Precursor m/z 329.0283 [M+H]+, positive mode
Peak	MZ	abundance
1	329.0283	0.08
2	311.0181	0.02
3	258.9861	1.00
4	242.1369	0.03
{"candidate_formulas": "C10H17O6PS2 (+1.8 ppm), C14H14Cl2N2OS (+1.9 ppm), C8H9F5O8 (-2.2 ppm), C12H13ClN4OS2 (-2.8 ppm), C11H10FN4O3PS (+4.6 ppm); 57 CHNOPSFCl formulas within 5 ppm", "formula": "C14H14Cl2N2OS", "precursor_ion": "C14H15Cl2N2OS+", "smiles": "CC(C)C(=O)Nc1ncc(Cc2cccc(Cl)c2Cl)s1", "instrument": "Orbitrap ID-X", "collision_energy": "30% (normalized)"}
